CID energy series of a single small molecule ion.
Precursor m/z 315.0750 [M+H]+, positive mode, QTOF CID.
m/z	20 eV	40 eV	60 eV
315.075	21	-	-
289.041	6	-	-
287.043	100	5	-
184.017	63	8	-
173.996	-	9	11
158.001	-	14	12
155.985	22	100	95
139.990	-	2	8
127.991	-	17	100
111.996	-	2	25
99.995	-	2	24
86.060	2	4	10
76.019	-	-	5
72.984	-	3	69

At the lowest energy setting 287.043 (C11H12ClN2O5+) is the base peak; at the highest, 127.991 (C5H3ClNO+) is.
- What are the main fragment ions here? 287.043 C11H12ClN2O5+, 184.017 C8H7ClNO2+, 158.001 C6H5ClNO2+, 155.985 C6H3ClNO2+, 127.991 C5H3ClNO+, 111.996 C5H3ClN+, 99.995 C4H3ClN+
- Empirical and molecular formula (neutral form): C13H15ClN2O5
- Identify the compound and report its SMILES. n1cc(C(=O)N2CCOCC2C(=O)O)cc(Cl)c1OCC
- Library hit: 4-(5-chloro-6-ethoxypyridine-3-carbonyl)morpholine-3-carboxylic acid
